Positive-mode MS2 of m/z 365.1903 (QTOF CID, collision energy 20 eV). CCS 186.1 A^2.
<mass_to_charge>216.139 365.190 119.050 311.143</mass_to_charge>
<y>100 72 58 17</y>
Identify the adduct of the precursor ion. [M+H]+
Identify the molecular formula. C19H28N2O3S
Annotated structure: Cc1cccc(C(=O)N2CCCC(N(C3CCC3)S(C)(=O)=O)CC2)c1
